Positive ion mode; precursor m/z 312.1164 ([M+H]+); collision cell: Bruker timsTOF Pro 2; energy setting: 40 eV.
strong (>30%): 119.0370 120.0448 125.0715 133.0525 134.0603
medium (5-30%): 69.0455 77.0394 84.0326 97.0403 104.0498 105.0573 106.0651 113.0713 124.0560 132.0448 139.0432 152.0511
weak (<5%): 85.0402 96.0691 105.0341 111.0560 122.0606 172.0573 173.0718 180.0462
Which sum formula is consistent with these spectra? C14H15F2N3O3. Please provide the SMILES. c1cccc(OC(F)F)c1NC(=O)COc1cnn(CC)c1.
